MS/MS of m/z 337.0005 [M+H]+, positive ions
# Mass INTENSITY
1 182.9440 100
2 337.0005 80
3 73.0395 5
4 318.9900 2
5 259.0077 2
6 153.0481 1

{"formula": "C14H13BrN2OS", "rdbe": "9", "smiles": "Cc1cc(C)nc(SCC(=O)c2ccc(Br)cc2)n1", "instrument": "Orbitrap ID-X", "collision_energy": "NCE 20%"}
